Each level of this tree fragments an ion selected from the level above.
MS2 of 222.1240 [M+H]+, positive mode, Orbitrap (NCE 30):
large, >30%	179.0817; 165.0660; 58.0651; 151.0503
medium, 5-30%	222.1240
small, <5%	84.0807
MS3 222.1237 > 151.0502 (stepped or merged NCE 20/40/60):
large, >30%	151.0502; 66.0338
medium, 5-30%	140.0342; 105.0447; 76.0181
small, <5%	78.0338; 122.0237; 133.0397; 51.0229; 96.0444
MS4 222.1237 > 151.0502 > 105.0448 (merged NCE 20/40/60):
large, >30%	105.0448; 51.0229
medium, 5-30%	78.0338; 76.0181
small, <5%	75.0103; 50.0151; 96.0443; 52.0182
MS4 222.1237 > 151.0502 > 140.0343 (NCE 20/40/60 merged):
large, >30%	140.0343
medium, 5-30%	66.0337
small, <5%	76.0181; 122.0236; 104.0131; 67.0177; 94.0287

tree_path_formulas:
C11H16N3O2+ -(C4H9N)-> C7H7N2O2+ -(CH2O2)-> C6H5N2+
- Chemical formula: C11H15N3O2
- Proposed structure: O=C(O)c1ccnc(N2CCCNCC2)c1
